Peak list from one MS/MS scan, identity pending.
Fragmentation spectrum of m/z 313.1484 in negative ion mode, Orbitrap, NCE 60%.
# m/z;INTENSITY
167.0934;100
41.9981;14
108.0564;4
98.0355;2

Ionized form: [M-H]-. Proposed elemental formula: C14H20F2N4O2. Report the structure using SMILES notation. O=C(C1CCC(F)(F)CC1)N1CCCC(c2nc(=O)[nH][nH]2)C1.
